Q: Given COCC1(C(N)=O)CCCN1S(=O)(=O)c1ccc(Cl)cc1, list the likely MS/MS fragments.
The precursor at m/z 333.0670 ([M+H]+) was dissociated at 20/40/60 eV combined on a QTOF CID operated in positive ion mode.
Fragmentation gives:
dominant [above 30% of base peak]: 111.000 [C6H4Cl+], 288.046 [C12H15ClNO3S+]. intermediate [5-30%]: 80.050 [C5H6N+], 109.077 [C6H9N2+], 112.076 [C6H10NO+], 114.092 [C6H12NO+], 141.103 [C7H13N2O+], 174.962 [C6H4ClO2S+].
